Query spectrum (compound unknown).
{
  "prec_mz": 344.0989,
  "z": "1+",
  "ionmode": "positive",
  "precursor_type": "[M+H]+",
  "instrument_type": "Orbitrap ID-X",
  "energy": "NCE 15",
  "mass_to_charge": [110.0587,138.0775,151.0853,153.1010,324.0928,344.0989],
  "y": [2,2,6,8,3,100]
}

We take [M+H]+, so the intact neutral weighs 344.0989 - 1.0073 = 343.0916 Da.
Mass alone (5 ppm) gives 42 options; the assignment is C13H15F2N5O2S, error +0.5 ppm, RDBE 8.
Breaking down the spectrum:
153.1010 C6H11N5+, loss of C7H5F2O2S
151.0853 C6H9N5+, loss of C7H7F2O2S
Each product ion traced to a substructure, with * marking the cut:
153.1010 *N1CCN(c2ncn[nH]2)CC1
151.0853 *N1CCN(c2ncn[nH]2)CC1
Identified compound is 1-[3-(difluoromethyl)benzenesulfonyl]-4-(1H-1,2,4-triazol-3-yl)piperazine; C13H15F2N5O2S; O=S(=O)(c1cccc(C(F)F)c1)N1CCN(c2ncn[nH]2)CC1
